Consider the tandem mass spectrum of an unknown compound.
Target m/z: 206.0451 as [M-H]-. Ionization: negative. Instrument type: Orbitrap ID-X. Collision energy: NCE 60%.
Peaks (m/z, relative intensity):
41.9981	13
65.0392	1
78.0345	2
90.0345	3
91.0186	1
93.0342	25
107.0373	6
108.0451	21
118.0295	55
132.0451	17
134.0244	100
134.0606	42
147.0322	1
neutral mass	207.0532
diagnostic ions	41.9981 = cyanate
formula	C10H9NO4
smiles	CC(C(=O)O)n1c(=O)oc2ccccc21
